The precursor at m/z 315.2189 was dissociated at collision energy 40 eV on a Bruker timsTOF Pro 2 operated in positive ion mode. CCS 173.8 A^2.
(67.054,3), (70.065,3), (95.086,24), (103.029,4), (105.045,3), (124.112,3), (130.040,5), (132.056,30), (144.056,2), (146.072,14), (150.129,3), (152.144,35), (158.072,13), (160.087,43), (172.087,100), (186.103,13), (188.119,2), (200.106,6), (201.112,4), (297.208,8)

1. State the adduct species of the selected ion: [M+H]+
2. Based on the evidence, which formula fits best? C18H26N4O
3. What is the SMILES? N#Cc1cccnc1N1CCCN(CC2(O)CCCCC2)CC1
4. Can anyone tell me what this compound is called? 2-{4-[(1-hydroxycyclohexyl)methyl]-1,4-diazepan-1-yl}pyridine-3-carbonitrile
